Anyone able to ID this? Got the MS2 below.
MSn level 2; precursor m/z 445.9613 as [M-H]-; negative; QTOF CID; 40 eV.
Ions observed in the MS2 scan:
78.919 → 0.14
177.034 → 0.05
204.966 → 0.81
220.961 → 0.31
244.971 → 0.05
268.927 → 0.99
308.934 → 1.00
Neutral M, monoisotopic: 446.9689
Any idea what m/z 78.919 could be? Br-
Signature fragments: 78.919 = bromide
Deduce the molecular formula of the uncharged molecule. C18H11BrFN3O3S
How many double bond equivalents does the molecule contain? 14
Structural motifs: sulfonamide; benzene ring; aryl fluoride; aryl bromide
Output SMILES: c12ccc(Br)cc1ccc(S(=O)(=O)Nc1nnc(-c3ccc(F)cc3)o1)c2
